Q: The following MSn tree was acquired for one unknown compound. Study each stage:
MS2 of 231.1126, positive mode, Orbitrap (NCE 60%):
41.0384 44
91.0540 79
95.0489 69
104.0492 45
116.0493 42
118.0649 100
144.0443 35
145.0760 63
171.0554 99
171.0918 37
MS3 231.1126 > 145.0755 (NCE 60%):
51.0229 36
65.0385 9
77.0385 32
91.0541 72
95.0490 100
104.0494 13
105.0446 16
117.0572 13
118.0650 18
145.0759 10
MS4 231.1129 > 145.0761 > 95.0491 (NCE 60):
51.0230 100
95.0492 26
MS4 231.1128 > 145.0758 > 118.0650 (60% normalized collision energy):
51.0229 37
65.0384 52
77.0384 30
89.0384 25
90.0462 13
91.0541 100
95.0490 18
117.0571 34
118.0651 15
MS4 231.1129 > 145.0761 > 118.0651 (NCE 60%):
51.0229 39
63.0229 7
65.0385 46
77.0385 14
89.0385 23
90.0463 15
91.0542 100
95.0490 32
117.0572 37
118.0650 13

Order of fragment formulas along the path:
C13H15N2O2+ -(C4H6O2)-> C9H9N2+ -(CHN)-> C8H8N+
C13H15N2O2+ -(C4H6O2)-> C9H9N2+ -(CHN)-> C8H8N+
What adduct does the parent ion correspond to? [M+H]+. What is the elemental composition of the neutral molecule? C13H14N2O2. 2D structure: n1c(C(C)C)c(C(=O)O)cn1-c1ccccc1.
